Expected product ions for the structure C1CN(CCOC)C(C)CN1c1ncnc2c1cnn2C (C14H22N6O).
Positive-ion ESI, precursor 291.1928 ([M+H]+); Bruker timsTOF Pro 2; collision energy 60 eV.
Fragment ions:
(123.0674; 121)
(133.0516; 999) [C6H5N4+]
(135.0666; 53) [C6H7N4+]
(148.0753; 64)
(149.0828; 109)
(150.0784; 81) [C6H8N5+]
(174.0781; 402) [C8H8N5+]
(176.0936; 347) [C8H10N5+]
(186.0795; 68)
(190.1095; 57) [C9H12N5+]
(200.0939; 88) [C10H10N5+]
(216.1253; 154) [C11H14N5+]
CCS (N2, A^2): 171.3
